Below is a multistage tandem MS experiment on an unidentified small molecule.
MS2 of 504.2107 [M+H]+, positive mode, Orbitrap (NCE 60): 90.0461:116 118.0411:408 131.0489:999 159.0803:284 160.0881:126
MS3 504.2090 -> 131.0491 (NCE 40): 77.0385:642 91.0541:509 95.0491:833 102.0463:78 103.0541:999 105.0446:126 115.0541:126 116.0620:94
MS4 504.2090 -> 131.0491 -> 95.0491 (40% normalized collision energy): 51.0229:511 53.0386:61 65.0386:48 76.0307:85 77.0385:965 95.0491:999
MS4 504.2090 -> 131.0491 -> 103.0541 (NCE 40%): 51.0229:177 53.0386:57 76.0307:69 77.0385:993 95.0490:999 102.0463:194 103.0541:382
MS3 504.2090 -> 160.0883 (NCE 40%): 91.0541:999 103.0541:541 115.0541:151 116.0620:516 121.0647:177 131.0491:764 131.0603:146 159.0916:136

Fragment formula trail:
C26H29F3N3O4+ -(C17H22F3N3O3)-> C9H7O+ -(C3)-> C6H7O+
C26H29F3N3O4+ -(C17H22F3N3O3)-> C9H7O+ -(CO)-> C8H7+
FORMULA: C26H28F3N3O4
NAME: glucagon receptor antagonists-4
SMILES: c1(C(=O)NCCC(=O)O)ccc(C(CCC)Oc2cc(C)c(-n3cc(C(F)(F)F)cn3)c(C)c2)cc1
